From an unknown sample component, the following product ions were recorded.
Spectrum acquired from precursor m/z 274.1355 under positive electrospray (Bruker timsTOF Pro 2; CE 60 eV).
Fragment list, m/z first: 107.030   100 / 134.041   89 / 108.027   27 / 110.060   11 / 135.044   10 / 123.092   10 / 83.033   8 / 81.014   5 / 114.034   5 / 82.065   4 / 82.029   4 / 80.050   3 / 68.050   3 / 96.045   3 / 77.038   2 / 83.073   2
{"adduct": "[M+H]+", "neutral_mass": "273.1277", "precursor_ion": "C15H17FN3O+", "fragments": "134.041 C8H5FN+; 110.060 C6H8NO+; 107.030 C7H4F+", "diagnostic_ions": "77.038 = phenyl", "formula": "C15H16FN3O", "rdbe": "9", "groups": "lactam, tertiary amine, nitrile, benzene ring, piperidine, aryl fluoride", "smiles": "N#Cc1ccc(CN2CCCC3C(=O)NCC32)cc1F"}
